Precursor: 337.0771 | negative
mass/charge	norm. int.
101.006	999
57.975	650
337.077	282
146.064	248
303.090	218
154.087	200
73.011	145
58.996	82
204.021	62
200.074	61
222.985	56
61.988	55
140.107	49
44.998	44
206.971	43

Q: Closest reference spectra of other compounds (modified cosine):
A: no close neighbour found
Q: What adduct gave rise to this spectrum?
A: [M-H]-
Q: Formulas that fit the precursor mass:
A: C12H17F3N4S2 (-0.9 ppm), C11H20Cl2N6S (-1.0 ppm), C17H20ClO3P (+1.5 ppm), C16H19ClN2O2S (-3.5 ppm); 49 CHNOPSFCl formulas within 5 ppm
Q: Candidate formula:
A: C16H19ClN2O2S
Q: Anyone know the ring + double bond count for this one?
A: 8
Q: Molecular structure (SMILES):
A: CC(C)(C)NC(=O)CSCc1cc(-c2ccc(Cl)cc2)no1
Q: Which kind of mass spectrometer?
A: Orbitrap ID-X
Q: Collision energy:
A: merged NCE 20/30/60
